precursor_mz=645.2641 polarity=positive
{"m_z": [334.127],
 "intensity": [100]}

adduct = [2M+Na]+
neutral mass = 311.1369
formula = C15H21NO6
precursor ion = C30H42N2NaO12+
rdbe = 6
instrument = Bruker timsTOF Pro 2
collision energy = 60 eV
ccs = 230.2
